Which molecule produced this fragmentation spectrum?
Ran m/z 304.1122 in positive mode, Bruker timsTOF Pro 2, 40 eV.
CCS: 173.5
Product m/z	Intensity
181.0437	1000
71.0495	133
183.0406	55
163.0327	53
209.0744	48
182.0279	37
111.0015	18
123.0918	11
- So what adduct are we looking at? [M+H]+
- Give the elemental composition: C15H17N3O2S
- Identity: N-ethyl-2-(oxolan-2-yl)-N-(pyridin-4-yl)-1,3-thiazole-4-carboxamide
- SMILES: CCN(C(=O)c1csc(C2CCCO2)n1)c1ccncc1
